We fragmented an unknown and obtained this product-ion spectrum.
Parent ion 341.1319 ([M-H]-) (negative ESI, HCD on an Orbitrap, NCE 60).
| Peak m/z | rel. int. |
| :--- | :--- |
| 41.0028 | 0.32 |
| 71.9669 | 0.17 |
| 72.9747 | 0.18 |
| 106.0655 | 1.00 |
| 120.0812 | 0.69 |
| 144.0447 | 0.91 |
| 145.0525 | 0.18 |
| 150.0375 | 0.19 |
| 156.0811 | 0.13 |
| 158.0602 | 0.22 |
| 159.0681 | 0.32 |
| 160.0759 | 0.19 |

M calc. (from [M-H]-): 341.1319 + 1.0073 = 342.1392 Da
A 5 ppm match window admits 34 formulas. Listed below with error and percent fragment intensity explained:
C16H20F2N2O4 +0.2 ppm, 88%
C12H19FN8OS +1.5 ppm, 100%
C11H18N8O5 -2.5 ppm, 92%
C19H22N2O2S -3.0 ppm, 100%
Coverage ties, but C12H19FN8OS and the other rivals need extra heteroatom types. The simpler C19H22N2O2S is right (-3.0 ppm; RDBE 10).
The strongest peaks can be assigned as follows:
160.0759 C10H10NO-, loss of C9H11NOS
150.0375 C8H8NS-, loss of C11H13NO2
145.0525 C9H7NO-, loss of C10H14NOS
144.0447 C9H6NO-, loss of C10H15NOS
120.0812 C8H10N-, loss of C11H11NO2S
106.0655 C7H8N-, loss of C12H13NO2S
72.9747 C2HOS-, loss of C17H20N2O
71.9669 C2OS-, loss of C17H21N2O
41.0028 C2HO-, loss of C17H20N2OS
So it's CCc1ccccc1NC(=O)CSCC(=O)Nc1ccc(C)cc1, which fits C19H22N2O2S.
